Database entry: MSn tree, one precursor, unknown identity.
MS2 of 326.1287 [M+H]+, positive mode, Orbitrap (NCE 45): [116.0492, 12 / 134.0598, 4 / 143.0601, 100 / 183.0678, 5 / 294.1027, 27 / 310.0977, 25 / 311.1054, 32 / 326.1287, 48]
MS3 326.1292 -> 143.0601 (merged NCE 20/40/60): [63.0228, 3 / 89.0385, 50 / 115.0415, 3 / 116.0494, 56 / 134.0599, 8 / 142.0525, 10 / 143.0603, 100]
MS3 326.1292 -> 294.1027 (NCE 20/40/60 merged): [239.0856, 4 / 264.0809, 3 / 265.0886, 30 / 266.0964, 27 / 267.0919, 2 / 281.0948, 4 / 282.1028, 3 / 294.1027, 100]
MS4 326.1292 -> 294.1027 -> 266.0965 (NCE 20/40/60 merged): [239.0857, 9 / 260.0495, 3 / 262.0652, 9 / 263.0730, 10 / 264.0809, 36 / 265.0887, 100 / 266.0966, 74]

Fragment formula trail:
C21H16N3O+ -(CH4O)-> C20H12N3+ -(N2)-> C20H12N+
Formula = C21H15N3O
Smiles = COc1ccc2ccccc2c1-c1nnc2ccc3ccccc3n12
Name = 1-(2-methoxynaphthalen-1-yl)-[1,2,4]triazolo[4,3-a]quinoline
